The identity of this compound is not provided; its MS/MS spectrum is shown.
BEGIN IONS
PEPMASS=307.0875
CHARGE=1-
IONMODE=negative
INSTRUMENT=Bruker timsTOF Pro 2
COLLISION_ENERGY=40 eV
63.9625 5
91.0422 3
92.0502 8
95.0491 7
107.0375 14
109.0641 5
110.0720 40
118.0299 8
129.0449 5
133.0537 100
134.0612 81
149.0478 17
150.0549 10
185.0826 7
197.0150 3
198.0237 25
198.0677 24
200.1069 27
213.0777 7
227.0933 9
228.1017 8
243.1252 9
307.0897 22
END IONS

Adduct [M-H]- -> M = 307.0875 + 1.0073 = 308.0948 Da
A 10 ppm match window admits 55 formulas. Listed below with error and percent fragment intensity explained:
C13H16N4O3S +1.5 ppm, 100%
C10H17FN4O4S -2.2 ppm, 100%
C11H21N2O4PS -3.9 ppm, 99%
C9H15F2N6O2P -4.7 ppm, 97%
Tie-break: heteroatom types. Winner C13H16N4O3S (+1.5 ppm, RDBE 8); runner-up C10H17FN4O4S needs more element kinds.
How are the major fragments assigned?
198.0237 C8H8NO3S-, loss of C5H7N3
134.0612 C8H8NO-, loss of C5H7N3O2S
118.0299 C7H4NO-, loss of C6H11N3O2S
110.0720 C5H8N3-, loss of C8H7NO3S
92.0502 C6H6N-, loss of C7H9N3O3S
63.9625 O2S-, loss of C13H15N4O
Result: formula C13H16N4O3S, SMILES n1c(C)cc(NS(=O)(=O)c2ccc(NC(C)=O)cc2)n1C
